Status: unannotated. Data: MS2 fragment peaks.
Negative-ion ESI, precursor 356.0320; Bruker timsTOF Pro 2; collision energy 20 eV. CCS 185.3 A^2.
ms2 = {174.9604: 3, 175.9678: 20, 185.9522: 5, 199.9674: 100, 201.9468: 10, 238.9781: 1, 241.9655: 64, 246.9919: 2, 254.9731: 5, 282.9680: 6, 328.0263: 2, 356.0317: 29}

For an [M-H]- ion, the uncharged species has mass 356.0320 + 1.0073 = 357.0393 Da.
We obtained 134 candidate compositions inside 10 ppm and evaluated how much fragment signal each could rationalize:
C12H13ClN5O4P -0.3 ppm, 100%
C13H13Cl2N5O3 -0.8 ppm, 100%
C10H16ClN3O7S -1.3 ppm, 100%
C9H11ClF3N7OS +1.8 ppm, 100%
Rather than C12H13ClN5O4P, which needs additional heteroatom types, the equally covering C13H13Cl2N5O3 is selected (-0.8 ppm, RDBE 9).
Consistent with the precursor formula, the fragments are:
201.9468 C7H2Cl2NO2-, loss of C6H10N4O
185.9522 C7H2Cl2NO-, loss of C6H10N4O2
175.9678 C6H4Cl2NO-, loss of C7H8N4O2
The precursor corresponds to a C13H13Cl2N5O3 species with structure n1nc(C(=O)Nc2cc(Cl)cc(Cl)c2O)cn1CC(=O)N(C)C.
